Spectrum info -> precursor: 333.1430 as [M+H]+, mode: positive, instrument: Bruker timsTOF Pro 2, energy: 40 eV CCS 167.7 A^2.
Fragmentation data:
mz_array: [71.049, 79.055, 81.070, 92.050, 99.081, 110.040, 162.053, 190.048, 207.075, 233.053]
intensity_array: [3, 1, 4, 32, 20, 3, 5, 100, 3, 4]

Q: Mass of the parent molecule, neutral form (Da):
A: 332.1348
Q: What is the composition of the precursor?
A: C15H20F3N2O3+
Q: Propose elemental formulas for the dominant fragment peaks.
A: 190.048 C8H7F3NO+; 99.081 C6H11O+; 92.050 C6H6N+
Q: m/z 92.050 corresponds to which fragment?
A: C6H6N+
Q: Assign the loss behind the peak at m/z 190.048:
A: C7H13NO2
Q: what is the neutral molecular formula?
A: C15H19F3N2O3
Q: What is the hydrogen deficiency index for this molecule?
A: 6
Q: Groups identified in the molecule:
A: amide, pyridine, trifluoromethyl
Q: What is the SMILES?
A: CC1OCCCC1C(=O)NCc1cccnc1OCC(F)(F)F
